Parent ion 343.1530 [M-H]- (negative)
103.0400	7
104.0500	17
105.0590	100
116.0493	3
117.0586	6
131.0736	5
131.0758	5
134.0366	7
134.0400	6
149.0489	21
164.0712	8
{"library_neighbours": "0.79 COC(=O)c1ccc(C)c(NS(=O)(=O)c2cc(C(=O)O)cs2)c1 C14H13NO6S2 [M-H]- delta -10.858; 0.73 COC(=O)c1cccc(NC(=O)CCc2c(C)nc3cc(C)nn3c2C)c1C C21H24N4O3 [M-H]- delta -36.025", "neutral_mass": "344.1597", "formula": "C16H20N6O3", "smiles": "c1(C(=O)OC)ccc(N2CCN(C(=O)Cn3cnnn3)C(C)C2)cc1", "name": "methyl 4-{3-methyl-4-[2-(1H-1,2,3,4-tetrazol-1-yl)acetyl]piperazin-1-yl}benzoate", "instrument": "Bruker timsTOF Pro 2", "collision_energy": "60 eV", "ccs": "190.3"}
